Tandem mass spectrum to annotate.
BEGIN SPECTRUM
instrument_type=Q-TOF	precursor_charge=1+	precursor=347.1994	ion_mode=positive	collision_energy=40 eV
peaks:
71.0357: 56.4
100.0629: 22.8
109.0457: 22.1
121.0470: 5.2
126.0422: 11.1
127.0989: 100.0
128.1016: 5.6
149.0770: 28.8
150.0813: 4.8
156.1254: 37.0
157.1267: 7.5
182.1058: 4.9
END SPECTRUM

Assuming [M+H]+, subtracting the adduct gives 347.1994 - 1.0073 = 346.1921 Da for the neutral.
Taking C17H23FN6O from the 37 candidates at 10 ppm (+1.1 ppm error, RDBE 9).
Given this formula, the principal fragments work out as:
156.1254 C6H14N5+, loss of C11H10FNO
149.0770 C10H10F+, loss of C7H14N6O
127.0989 C5H11N4+, loss of C12H13FN2O
100.0629 C2H6N5+, loss of C15H18FNO
71.0357 CH3N4+, loss of C16H21FN2O
This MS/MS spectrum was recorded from CCCCn1nnnc1CNC(=O)NCC1(c2cccc(F)c2)CC1, which has the formula C17H23FN6O.
